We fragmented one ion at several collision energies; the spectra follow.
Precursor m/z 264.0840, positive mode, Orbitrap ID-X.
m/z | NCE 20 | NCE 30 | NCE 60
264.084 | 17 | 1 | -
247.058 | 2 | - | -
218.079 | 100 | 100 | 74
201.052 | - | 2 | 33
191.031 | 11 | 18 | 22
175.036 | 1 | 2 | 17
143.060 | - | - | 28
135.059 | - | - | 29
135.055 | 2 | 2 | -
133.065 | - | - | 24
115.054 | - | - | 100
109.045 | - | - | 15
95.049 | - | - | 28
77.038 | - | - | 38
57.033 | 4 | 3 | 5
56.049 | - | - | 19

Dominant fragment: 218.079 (C10H11F3NO+) at low energy, 115.054 (C9H7+) at high energy.
{"adduct": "[M+H]+", "formula": "C11H12F3NO3", "smiles": "C(c1ccc(OC(F)(F)F)cc1)C(C)(N)C(=O)O"}
